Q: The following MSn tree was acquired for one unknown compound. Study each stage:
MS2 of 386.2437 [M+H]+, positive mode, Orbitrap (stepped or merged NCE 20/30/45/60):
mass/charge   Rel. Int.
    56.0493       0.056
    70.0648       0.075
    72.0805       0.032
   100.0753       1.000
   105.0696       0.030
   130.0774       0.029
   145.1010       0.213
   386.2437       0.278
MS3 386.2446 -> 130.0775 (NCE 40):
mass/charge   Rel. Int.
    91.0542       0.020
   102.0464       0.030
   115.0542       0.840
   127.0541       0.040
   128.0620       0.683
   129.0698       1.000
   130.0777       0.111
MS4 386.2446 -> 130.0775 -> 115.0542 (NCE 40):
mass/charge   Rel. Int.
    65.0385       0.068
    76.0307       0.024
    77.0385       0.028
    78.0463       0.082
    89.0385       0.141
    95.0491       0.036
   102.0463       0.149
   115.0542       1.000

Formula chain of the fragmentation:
C22H32N3O3+ -(C12H22N3O3)-> C10H10+ -(CH3)-> C9H7+
- Chemical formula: C22H31N3O3
- Assigned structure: C1(C(=O)N2CCN(C(=O)CN3CCOCC3)CC2)(c2cc(C)cc(C)c2)CC1
